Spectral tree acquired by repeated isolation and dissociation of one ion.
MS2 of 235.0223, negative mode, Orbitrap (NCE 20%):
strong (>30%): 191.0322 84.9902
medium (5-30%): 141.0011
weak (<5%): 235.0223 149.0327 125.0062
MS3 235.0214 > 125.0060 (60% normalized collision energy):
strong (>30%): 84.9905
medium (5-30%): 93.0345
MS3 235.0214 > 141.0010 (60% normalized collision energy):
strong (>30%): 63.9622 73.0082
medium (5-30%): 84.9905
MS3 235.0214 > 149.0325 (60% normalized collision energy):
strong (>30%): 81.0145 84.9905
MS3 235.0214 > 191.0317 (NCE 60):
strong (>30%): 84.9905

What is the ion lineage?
C9H6F3O4- -(CO2)-> C8H6F3O2-
How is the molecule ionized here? [M-H]-. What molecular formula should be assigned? C9H7F3O4. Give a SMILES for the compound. O=C(O)C(O)c1cccc(OC(F)(F)F)c1.
